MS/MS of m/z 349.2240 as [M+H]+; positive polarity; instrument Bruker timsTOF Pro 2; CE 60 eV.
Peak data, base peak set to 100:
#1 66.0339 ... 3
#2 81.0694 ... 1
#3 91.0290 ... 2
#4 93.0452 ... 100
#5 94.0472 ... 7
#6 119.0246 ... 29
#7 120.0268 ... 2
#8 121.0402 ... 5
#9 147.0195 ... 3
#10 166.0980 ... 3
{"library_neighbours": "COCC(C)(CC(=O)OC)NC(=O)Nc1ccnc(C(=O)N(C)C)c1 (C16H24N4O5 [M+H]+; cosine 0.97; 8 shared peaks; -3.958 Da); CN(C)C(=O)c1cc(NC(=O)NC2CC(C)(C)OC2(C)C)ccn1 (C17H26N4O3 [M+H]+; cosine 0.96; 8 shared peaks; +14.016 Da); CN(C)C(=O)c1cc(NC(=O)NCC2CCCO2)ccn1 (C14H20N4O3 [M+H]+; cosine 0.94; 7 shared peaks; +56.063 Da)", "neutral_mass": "348.2161", "formula": "C18H28N4O3", "smiles": "N(CC1CCCOC1C(C)C)C(=O)Nc1ccnc(C(=O)N(C)C)c1"}
